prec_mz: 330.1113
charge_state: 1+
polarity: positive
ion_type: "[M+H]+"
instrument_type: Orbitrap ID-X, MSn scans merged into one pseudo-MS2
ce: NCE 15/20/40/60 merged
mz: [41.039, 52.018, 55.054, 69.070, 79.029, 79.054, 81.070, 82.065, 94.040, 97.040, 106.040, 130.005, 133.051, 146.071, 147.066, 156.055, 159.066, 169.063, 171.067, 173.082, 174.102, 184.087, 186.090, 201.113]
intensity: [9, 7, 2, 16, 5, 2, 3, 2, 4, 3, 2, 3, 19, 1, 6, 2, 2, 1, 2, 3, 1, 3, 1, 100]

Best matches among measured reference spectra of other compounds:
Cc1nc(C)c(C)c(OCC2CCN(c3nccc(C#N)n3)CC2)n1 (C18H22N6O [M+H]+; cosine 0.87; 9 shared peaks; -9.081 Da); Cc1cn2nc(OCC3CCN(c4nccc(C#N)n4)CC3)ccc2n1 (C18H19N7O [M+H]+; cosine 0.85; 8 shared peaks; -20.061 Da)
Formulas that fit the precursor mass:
C16H16ClN5O (-1.0 ppm), C9H15F4N7S (-1.7 ppm), C21H15NO3 (-3.6 ppm), C13H17ClFN5O2 (-4.4 ppm), C17H11N7O (+4.6 ppm); 30 CHNOPSFCl formulas within 5 ppm
Best-fit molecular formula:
C16H16ClN5O
The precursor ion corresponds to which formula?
C16H17ClN5O+
Which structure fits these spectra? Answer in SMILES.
N#Cc1nccnc1N1CCC(COc2ccncc2Cl)CC1
Which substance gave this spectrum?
3-(4-{[(3-chloropyridin-4-yl)oxy]methyl}piperidin-1-yl)pyrazine-2-carbonitrile
